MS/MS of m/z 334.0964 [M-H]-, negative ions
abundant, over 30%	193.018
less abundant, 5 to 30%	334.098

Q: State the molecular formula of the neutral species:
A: C16H18ClN3O3
Q: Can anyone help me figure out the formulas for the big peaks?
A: 193.018 C9H6ClN2O-
Q: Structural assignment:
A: O=C(Nc1cc(-c2cccc(Cl)c2)on1)NC1CCC(O)CC1
Q: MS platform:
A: Orbitrap ID-X, MSn scans merged into one pseudo-MS2
Q: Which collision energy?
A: merged NCE 15/20/40/60
